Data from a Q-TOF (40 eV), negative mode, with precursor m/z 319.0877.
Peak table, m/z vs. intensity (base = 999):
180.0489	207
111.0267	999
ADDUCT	[M-H]-
CANDIDATE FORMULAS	C14H16N4O3S (+2.1 ppm), C20H17O2P (-5.1 ppm), C10H18F2O9 (+9.6 ppm), C11H12N8O4 (-9.9 ppm); 74 CHNOPSFCl formulas within 10 ppm
FORMULA	C14H16N4O3S
FRAGMENTS	180.0489 C9H10NOS-, 111.0267 C6H7S-
SMILES	Cc1cc(C(=O)N2Cc3nnc(C)n3CC2C(=O)O)sc1C
